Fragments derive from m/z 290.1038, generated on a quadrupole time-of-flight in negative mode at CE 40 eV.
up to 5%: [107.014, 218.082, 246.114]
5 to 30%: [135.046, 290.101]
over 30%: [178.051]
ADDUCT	[M-H]-
CANDIDATE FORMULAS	C7H19ClFN5O4 (+0.4 ppm), C15H17NO5 (+1.4 ppm), C10H20F3NO3S (-1.8 ppm); 27 CHNOPSFCl formulas within 10 ppm
FORMULA	C15H17NO5
SMILES	c12cc(C(=O)NC3CCCC3C(=O)O)ccc1OCCO2
